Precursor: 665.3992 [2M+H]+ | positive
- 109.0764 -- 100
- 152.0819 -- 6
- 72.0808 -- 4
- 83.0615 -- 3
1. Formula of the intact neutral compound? C16H24N6O2
2. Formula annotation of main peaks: 152.0819 C7H10N3O+; 109.0764 C6H9N2+; 72.0808 C4H10N+
3. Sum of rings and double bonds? 8
4. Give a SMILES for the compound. CC(NC(=O)NC(c1nc(C2CC2)no1)C(C)C)c1cnn(C)c1
5. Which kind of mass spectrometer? Bruker timsTOF Pro 2
6. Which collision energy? 60 eV
7. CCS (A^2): 248.8
